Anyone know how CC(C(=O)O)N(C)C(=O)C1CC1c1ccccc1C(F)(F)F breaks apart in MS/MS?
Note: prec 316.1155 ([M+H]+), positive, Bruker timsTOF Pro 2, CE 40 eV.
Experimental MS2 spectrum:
strong (>30%): 144.058 165.052 193.047 195.043 [C11H6F3+]
medium (5-30%): 145.050 173.041 185.058 [C10H8F3+] 213.053 [C11H8F3O+] 223.049
weak (<5%): 116.062 [C9H8+] 127.055 [C10H7+] 164.045
CCS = 164.1
